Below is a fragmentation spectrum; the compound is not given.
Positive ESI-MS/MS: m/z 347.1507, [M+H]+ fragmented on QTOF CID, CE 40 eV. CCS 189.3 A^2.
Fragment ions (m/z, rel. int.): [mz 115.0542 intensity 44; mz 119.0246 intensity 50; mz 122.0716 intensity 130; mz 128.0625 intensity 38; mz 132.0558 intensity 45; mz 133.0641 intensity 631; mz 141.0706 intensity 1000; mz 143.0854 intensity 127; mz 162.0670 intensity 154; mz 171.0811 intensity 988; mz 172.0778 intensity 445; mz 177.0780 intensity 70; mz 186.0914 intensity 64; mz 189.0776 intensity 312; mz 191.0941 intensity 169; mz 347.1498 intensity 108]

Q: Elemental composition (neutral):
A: C20H18N4O2
Q: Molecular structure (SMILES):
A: COc1ccc2ccccc2c1CNC(=O)c1ccc2nnc(C)n2c1
